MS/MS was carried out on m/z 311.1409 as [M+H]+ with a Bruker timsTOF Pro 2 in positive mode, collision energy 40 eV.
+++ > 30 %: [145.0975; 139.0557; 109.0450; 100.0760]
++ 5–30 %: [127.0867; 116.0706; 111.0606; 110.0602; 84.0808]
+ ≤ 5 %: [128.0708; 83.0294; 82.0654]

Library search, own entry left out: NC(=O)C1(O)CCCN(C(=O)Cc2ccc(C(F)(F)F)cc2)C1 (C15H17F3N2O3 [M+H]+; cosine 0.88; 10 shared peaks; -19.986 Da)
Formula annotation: C15H19FN2O4
Degrees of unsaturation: 7
Suggested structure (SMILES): C1CN(C(=O)Cc2cc(F)ccc2OC)CC(O)(C(N)=O)C1
